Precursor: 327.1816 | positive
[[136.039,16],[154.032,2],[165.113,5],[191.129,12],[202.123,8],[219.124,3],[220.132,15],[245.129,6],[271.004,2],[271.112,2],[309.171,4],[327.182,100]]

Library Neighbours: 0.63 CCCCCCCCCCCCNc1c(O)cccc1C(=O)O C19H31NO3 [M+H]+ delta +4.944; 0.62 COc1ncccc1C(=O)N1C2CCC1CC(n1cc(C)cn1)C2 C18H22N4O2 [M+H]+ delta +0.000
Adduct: [M+H]+
Formula: C18H22N4O2
Smiles: O=C(Nc1cc(N2CCCC2)ncn1)C(C)Oc1cccc(C)c1
Instrument: Orbitrap ID-X
Collision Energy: 20% (normalized)
